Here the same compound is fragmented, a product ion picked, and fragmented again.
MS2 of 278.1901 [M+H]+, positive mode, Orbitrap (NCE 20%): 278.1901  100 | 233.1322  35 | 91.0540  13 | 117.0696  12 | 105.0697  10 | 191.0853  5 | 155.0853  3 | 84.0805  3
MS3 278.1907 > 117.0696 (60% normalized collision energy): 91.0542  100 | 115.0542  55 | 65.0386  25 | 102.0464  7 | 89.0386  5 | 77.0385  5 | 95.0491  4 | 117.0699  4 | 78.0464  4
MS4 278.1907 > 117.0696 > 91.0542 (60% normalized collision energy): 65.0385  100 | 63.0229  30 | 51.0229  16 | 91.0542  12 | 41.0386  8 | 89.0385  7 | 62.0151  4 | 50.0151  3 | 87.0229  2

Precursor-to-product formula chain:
C20H24N+ -(C11H15N)-> C9H9+ -(C2H2)-> C7H7+
1. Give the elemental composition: C20H23N
2. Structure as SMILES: CN(C)CCC=C1c2ccccc2CCc2ccccc21
3. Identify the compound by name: amitriptyline
